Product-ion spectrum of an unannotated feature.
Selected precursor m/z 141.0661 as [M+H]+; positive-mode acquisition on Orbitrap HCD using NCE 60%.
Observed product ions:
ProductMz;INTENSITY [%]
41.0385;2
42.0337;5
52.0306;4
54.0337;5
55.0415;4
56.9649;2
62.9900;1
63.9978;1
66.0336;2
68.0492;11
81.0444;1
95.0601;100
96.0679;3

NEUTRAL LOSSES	CH2O2 (formic acid (or H2O + CO)) to 95.0601
FORMULA	C6H8N2O2
SMILES	Cn1nccc1CC(=O)O
NAME	2-(1-methyl-1H-pyrazol-5-yl)acetic acid
